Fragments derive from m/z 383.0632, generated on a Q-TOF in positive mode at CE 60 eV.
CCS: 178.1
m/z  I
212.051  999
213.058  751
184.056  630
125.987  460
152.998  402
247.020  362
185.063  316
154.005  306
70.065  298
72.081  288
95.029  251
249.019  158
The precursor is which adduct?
[M+H]+
Based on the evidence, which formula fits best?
C17H16ClFN2O3S
Structure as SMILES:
O=C(c1ccc(Cl)cc1NS(=O)(=O)c1ccccc1F)N1CCCC1
What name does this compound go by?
N-[5-chloro-2-(pyrrolidine-1-carbonyl)phenyl]-2-fluorobenzene-1-sulfonamide
